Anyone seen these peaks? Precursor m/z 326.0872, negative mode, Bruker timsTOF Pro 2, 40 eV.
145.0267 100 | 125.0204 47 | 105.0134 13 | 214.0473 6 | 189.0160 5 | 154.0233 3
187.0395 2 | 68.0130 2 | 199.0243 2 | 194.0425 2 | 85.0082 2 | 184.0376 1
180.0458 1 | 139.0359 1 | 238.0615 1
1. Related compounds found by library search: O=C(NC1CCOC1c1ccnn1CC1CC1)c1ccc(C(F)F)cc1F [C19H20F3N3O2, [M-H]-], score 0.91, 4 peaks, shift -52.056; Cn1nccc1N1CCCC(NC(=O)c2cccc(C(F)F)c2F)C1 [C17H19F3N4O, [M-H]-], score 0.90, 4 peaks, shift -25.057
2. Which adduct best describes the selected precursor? [M-H]-
3. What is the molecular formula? C13H12F3N5O2
4. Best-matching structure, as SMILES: O=C(c1ccc(C(F)F)c(F)c1)N1CCOCC1c1nnn[nH]1
